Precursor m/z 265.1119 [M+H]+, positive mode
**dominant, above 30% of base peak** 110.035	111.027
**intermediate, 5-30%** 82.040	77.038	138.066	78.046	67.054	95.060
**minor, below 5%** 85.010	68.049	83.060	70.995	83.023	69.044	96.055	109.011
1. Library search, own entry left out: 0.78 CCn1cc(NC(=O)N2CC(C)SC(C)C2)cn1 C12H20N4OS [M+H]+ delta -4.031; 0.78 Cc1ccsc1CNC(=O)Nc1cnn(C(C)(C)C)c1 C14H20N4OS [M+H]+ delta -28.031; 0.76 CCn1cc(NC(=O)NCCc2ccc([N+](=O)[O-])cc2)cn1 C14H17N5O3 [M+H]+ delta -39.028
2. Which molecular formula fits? C12H16N4OS
3. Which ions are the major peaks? 138.066 C6H8N3O+, 111.027 C6H7S+, 110.035 C4H4N3O+, 95.060 C5H7N2+, 85.010 C4H5S+, 82.040 C3H4N3+
4. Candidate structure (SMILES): CCn1cc(NC(=O)NC(C)c2cccs2)cn1
5. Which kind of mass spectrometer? Bruker timsTOF Pro 2
6. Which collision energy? 60 eV
7. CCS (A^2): 164.5
